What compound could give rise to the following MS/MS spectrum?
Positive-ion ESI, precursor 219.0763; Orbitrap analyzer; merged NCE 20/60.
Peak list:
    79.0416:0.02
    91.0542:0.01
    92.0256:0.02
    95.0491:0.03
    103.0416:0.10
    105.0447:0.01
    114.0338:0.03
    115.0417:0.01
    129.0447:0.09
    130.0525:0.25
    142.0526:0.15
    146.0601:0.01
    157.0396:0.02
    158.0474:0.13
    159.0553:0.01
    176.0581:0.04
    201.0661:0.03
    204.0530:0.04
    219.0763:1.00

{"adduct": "[M+H]+", "neutral_losses": "CH3 (a methyl radical) to 204.0530", "formula": "C11H10N2O3", "rdbe": "8", "groups": "carboxylic acid, methoxy, benzene ring, pyrazole", "smiles": "COc1cccc(-n2ccc(C(=O)O)n2)c1"}
